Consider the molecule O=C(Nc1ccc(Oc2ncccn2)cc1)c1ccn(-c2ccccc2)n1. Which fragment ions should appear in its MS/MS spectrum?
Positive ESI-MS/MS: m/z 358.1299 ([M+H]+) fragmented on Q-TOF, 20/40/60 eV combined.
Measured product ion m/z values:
171.056;100|116.050;15|142.053;8|358.130;4|89.039;3
